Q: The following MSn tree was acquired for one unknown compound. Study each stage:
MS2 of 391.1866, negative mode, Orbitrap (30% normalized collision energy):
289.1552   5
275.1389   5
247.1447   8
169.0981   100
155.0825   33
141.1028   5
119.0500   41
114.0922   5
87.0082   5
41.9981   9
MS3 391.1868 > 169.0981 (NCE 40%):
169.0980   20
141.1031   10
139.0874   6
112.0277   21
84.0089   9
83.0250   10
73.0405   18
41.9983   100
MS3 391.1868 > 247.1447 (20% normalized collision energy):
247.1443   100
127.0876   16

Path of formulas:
C20H27N2O6- -(C12H14O4)-> C8H13N2O2-
C20H27N2O6- -(C6H8O4)-> C14H19N2O2-
adduct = [M-H]-
formula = C20H28N2O6
name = JPM-OEt
smiles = CCOC(=O)C1OC1C(=O)NC(CC(C)C)C(=O)NCCc1ccc(O)cc1
